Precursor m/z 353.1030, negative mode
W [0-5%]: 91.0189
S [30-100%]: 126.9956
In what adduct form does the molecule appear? [M+HCOO]-
Empirical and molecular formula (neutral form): C14H17ClN4O2
Annotated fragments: 126.9956 C6H4ClO-
Detected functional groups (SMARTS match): urea, benzene ring, pyrazole, aryl chloride
Candidate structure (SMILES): CC(CNC(=O)Nc1cnn(C)c1)Oc1ccccc1Cl
Which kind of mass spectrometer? Bruker timsTOF Pro 2
Collision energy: 60 eV
Collision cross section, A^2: 187.4
